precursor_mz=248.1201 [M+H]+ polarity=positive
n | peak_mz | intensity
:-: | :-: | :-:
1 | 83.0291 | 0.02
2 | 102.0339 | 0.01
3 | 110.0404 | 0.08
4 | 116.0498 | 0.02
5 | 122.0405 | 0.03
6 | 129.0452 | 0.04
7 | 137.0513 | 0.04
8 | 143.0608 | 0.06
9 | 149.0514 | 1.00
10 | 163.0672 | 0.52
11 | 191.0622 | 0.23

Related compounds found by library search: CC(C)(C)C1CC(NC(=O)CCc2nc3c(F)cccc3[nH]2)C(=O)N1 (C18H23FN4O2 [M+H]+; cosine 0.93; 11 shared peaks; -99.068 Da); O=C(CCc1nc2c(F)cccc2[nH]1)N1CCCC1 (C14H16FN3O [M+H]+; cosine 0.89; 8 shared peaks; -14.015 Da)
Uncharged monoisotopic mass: 247.1121
Chemical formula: C13H14FN3O
SMILES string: O=C(CCc1nc2c(F)cccc2[nH]1)NC1CC1
MS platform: Bruker timsTOF Pro 2
CE: 40 eV
CCS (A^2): 155.4
